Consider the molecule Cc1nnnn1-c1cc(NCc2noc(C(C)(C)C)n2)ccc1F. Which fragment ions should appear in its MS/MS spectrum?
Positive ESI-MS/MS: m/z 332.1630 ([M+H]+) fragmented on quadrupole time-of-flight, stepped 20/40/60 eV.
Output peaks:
big peaks (over 30%): 178.0784, 150.0594
mid-size peaks (5 to 30%): 332.1629 [C15H19FN7O+], 200.0937, 173.0829, 149.0516, 131.0612, 110.0408 [C6H5FN+]
Collision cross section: 185.1
